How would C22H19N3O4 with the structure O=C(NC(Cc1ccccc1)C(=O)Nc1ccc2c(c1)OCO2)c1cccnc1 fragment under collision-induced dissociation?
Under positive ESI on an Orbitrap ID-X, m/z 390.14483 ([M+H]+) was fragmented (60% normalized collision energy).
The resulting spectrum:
STRONG: 106.02838,134.04723,225.10243. MEDIUM: 78.03348,79.04129,108.04414,196.07576,198.09111.
